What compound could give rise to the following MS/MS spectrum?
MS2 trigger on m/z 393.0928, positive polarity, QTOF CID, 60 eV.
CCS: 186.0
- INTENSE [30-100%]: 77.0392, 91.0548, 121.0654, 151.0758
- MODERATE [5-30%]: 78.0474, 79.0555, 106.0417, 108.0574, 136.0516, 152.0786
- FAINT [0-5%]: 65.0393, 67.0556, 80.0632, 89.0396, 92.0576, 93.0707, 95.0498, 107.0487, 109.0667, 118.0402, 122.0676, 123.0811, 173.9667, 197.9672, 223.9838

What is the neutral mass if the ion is [M+H]+? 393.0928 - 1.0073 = 392.0855 Da.
Allowing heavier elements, C17H21BrN4O2 fits at +1.9 ppm (RDBE 9).
Candidate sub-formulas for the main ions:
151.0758 C9H11O2+, loss of C8H11BrN4
121.0654 C8H9O+, loss of C9H13BrN4O
108.0574 C5H6N3+, loss of C12H16BrNO2
91.0548 C7H7+, loss of C10H15BrN4O2; benzyl/tropylium
77.0392 C6H5+, loss of C11H17BrN4O2; phenyl
Taken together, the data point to 5-bromo-N-{1-[(3,5-dimethoxyphenyl)methyl]pyrrolidin-3-yl}pyrimidin-4-amine (C17H21BrN4O2; COc1cc(CN2CCC(Nc3ncncc3Br)C2)cc(OC)c1).
